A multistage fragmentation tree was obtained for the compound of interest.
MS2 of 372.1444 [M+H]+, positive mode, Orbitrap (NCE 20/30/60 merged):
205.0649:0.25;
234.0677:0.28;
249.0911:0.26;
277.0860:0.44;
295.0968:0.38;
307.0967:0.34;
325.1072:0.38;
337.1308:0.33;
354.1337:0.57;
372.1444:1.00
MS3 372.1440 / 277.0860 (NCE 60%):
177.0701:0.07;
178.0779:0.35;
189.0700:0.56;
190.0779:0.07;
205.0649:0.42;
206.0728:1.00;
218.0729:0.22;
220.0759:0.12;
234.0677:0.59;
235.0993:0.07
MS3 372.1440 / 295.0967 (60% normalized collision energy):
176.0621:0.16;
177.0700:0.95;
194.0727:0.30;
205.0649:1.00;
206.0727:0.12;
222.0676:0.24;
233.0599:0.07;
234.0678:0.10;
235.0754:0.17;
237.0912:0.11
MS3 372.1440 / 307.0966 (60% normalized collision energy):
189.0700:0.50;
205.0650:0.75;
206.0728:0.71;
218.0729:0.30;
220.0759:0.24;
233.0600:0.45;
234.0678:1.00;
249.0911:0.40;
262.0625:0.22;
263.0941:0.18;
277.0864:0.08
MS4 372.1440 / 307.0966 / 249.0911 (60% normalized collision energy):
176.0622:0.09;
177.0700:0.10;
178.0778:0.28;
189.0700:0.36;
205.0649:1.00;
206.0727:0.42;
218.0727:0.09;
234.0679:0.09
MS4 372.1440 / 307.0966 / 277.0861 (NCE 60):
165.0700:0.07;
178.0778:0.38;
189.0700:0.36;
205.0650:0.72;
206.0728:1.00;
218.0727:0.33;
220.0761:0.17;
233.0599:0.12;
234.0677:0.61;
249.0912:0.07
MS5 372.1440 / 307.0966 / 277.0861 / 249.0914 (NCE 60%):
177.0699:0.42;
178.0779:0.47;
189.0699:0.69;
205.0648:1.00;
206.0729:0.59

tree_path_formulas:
C20H22NO6+, minus C2H9NO3 gives C18H13O3+
C20H22NO6+, minus C2H7NO2 gives C18H15O4+
C20H22NO6+, minus CH7NO2 gives C19H15O4+, minus C2H2O2 gives C17H13O2+
C20H22NO6+, minus CH7NO2 gives C19H15O4+, minus CH2O gives C18H13O3+, minus CO gives C17H13O2+
- Anyone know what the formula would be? C20H21NO6
- Class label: Organoheterocyclic compounds > Tetrahydroisoquinolines
- Can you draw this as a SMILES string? OC1c2c(ccc3c2OCO3)CC12c1cc(O)c(OC)cc1CC[N+]2(C)[O-]
- Common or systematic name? Fumaritine N-oxide
- Reported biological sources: Fumaria vaillantii, Fumaria sepium, among others
